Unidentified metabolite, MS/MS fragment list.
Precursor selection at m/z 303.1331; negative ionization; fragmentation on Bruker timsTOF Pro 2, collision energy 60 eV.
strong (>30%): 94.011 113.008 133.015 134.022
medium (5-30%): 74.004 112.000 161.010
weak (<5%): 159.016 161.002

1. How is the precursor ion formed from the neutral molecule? [M-H]-
2. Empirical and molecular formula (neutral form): C14H19F3N2O2
3. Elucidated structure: CCC1(CNC(=O)c2ccc(C(F)(F)F)[nH]2)CCOCC1
